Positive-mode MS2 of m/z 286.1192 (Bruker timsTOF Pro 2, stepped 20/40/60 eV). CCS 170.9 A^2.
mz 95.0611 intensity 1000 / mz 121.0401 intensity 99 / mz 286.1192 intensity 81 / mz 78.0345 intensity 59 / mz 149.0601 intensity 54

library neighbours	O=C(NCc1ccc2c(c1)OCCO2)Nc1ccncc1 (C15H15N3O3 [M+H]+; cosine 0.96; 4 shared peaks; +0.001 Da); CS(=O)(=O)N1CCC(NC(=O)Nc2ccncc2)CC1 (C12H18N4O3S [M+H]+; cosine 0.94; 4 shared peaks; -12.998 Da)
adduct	[M+H]+
candidate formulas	C8H21ClN5O2P (-0.8 ppm), C15H15N3O3 (+2.0 ppm), C12H22ClF2NS (-3.6 ppm), C10H21F2N3S2 (-9.0 ppm); 29 CHNOPSFCl formulas within 10 ppm
formula	C15H15N3O3
fragments	121.0401 C6H5N2O+, 95.0611 C5H7N2+, 78.0345 C5H4N+
smiles	O=C(NCc1cccc2c1OCCO2)Nc1ccncc1
